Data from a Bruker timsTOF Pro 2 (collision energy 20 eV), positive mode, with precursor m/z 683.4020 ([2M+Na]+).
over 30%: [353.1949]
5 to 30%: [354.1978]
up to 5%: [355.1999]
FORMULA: C18H26N4O2
